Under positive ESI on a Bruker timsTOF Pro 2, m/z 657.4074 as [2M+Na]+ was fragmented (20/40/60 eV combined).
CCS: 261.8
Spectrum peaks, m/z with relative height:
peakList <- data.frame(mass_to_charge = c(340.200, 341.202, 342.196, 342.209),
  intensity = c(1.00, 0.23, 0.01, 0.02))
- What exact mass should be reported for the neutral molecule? 317.2103
- Empirical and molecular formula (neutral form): C18H27N3O2
- What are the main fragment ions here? 340.200 C18H27N3NaO2+
- Double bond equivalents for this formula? 7
